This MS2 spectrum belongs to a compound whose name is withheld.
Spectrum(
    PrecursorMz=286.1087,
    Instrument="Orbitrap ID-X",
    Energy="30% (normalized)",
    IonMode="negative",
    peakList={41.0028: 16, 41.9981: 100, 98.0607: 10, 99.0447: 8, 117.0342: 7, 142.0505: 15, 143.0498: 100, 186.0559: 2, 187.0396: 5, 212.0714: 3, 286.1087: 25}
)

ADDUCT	[M-H]-
PRECURSOR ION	C16H16NO4-
FRAGMENTS	143.0498 C10H7O-; 41.9981 CNO-; 41.0028 C2HO-
DIAGNOSTIC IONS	41.9981 = cyanate
FORMULA	C16H17NO4
GROUPS	carboxylic acid, amide, benzene ring, furan
SMILES	O=C(O)CCCCNC(=O)c1occc1-c1ccccc1
